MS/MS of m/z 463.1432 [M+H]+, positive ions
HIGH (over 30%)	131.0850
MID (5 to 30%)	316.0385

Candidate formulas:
C24H22N4O4S (-0.5 ppm), C18H21F3N4O7 (-0.7 ppm), C21H26ClF3N2O2S (+0.8 ppm); 164 CHNOPSFCl formulas within 5 ppm
Molecular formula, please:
C24H22N4O4S
Fragment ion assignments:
316.0385 C14H10N3O4S+, 131.0850 C10H11+
Predicted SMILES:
O=C(NCc1ccc2c(c1)CCC2)c1ccc(NS(=O)(=O)c2ccc3[nH]c(=O)[nH]c3c2)cc1
MS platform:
Orbitrap ID-X
Energy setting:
20% (normalized)
